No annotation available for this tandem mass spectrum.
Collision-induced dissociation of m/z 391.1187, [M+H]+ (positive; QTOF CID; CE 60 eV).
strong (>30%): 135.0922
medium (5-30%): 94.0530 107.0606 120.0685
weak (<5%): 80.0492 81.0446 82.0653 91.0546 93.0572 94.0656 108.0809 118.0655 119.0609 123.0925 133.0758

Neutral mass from [M+H]+: 391.1187 - 1.0073 = 390.1114 Da.
Only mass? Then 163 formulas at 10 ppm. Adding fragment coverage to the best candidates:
C16H15F5N4O2 -0.2 ppm, 100%
C24H14N4O2 -0.6 ppm, 100%
C16H18N6O4S +1.0 ppm, 100%
C19H15ClN8 +1.5 ppm, 100%
C17H14N10S -2.4 ppm, 100%
Fragment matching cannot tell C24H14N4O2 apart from C16H18N6O4S; the correct formula is C16H18N6O4S (+1.0 ppm, RDBE 11).
Given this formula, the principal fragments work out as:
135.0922 C8H11N2+, loss of C8H8N4O4S
120.0685 C7H8N2+, loss of C9H11N4O4S
118.0655 C8H8N+, loss of C8H11N5O4S
107.0606 C6H7N2+, loss of C10H12N4O4S
94.0530 C5H6N2+, loss of C11H13N4O4S
Q: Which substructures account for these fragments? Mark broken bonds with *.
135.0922 *Cc1cn2c(n1)CCCC2
120.0685 *c1cn2c(n1)CCCC2
Record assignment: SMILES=Cn1c(=O)[nH]c(=O)c2cc(S(=O)(=O)NCc3cn4c(n3)CCCC4)cnc21; formula=C16H18N6O4S
